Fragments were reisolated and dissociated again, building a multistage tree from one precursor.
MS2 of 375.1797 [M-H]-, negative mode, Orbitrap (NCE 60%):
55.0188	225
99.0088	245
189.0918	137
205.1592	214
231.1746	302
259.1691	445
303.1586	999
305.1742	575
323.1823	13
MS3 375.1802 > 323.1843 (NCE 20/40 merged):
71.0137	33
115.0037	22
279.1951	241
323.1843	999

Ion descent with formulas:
C21H27O6- -(C3O)-> C18H27O5-
- State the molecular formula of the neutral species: C21H28O6
- Annotation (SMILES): CC12CCC3C(C)(C)C(O)CCC3(C)C1Cc1c(oc(C(=O)O)cc1=O)O2
